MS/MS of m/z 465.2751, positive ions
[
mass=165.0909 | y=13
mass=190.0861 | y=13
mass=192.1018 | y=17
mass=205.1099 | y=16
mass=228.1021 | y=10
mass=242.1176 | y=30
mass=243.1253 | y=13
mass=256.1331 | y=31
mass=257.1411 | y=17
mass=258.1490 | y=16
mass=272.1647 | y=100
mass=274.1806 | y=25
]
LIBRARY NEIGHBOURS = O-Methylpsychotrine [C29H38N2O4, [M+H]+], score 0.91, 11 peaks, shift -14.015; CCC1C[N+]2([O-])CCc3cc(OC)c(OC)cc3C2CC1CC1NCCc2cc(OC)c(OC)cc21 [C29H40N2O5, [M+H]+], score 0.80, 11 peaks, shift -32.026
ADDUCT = [M+H]+
NEUTRAL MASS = 464.2675
FORMULA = C28H36N2O4
NP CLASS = Alkaloids / Tyrosine alkaloids / Isoquinoline alkaloids
GROUPS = phenol, methoxy, tertiary amine, benzene ring, piperidine
SMILES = CCC1CN2CCc3cc(OC)c(OC)cc3C2CC1CC1=NCCc2cc(O)c(OC)cc21
NAME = Psychotrine
MAIN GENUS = Alangium
INSTRUMENT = Orbitrap ID-X
COLLISION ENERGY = 60% (normalized)
